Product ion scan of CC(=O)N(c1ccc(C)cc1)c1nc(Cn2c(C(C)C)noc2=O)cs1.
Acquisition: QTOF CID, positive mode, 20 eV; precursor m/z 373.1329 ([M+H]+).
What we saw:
132.0814 22 C9H10N+
203.0644 238 C11H11N2S+
245.0750 309 C13H13N2OS+
331.1227 999 C16H19N4O2S+
373.1332 893 C18H21N4O3S+
